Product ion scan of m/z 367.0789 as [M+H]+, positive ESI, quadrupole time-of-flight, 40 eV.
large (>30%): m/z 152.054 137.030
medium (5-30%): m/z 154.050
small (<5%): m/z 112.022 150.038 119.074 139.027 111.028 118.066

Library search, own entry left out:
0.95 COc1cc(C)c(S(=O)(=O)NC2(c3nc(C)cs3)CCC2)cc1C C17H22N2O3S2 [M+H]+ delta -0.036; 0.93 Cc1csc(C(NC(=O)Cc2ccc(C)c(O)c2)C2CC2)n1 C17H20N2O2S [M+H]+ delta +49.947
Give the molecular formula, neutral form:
C16H18N2O4S2
Determine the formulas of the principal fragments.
152.054 C8H10NS+, 137.030 C7H7NS+, 112.022 C5H6NS+
Which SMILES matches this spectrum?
Cc1csc(C2(NS(=O)(=O)c3cccc4c3OCCO4)CCC2)n1
What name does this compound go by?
N-[1-(4-methyl-1,3-thiazol-2-yl)cyclobutyl]-2,3-dihydro-1,4-benzodioxine-5-sulfonamide
